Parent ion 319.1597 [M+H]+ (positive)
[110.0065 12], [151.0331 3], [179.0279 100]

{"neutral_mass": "318.1514", "candidate_formulas": "C16H22N4OS (+3.1 ppm), C8H18F4N8O (-4.9 ppm), C15H26O5S (+7.3 ppm); 33 CHNOPSFCl formulas within 10 ppm", "formula": "C16H22N4OS", "fragments": "179.0279 C8H7N2OS+", "smiles": "Cc1nn(C)c2sc(C(=O)N3CCN(CC4CC4)CC3)cc12", "instrument": "Bruker timsTOF Pro 2", "collision_energy": "40 eV", "ccs": "179.9"}
